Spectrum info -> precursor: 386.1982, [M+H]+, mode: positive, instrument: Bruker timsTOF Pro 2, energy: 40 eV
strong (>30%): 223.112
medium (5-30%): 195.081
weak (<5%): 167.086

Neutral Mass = 385.1903
Formula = C23H23N5O
Precursor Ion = C23H24N5O+
Smiles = CCn1cnc2c(NC(c3ccccc3)c3ccc4c(c3)CCCO4)ncnc21
Name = N-[(3,4-dihydro-2H-1-benzopyran-6-yl)(phenyl)methyl]-9-ethyl-9H-purin-6-amine
